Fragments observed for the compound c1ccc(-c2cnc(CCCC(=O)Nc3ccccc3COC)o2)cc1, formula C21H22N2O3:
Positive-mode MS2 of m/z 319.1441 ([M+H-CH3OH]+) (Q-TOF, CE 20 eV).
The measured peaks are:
m 5-30%: [214.088 [C13H12NO2+]; 206.096; 148.076 [C9H10NO+]]
s above 30% of base peak: [319.144 [C20H19N2O2+]; 172.076 [C11H10NO+]; 160.076 [C10H10NO+]]
Collision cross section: 178.3
